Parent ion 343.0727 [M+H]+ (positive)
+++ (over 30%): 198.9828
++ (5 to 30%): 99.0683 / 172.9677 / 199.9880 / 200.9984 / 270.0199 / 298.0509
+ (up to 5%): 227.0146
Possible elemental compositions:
C9H13ClF2N6O4 (-0.2 ppm), C14H16Cl2N4O2 (+1.1 ppm), C12H15ClN6O2S (-3.4 ppm), C17H14ClF3O2 (+5.8 ppm); 119 CHNOPSFCl formulas within 10 ppm
Neutral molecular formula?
C14H16Cl2N4O2
Interpreted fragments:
298.0509 C13H14Cl2N3O+; 270.0199 C11H10Cl2N3O+; 200.9984 C8H7Cl2N2+; 198.9828 C8H5Cl2N2+
Which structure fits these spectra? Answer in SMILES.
CC1OCCN(Cc2cn3cc(Cl)cc(Cl)c3n2)C1C(N)=O
Instrument:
Bruker timsTOF Pro 2
CE:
40 eV
Collision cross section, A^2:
172.7
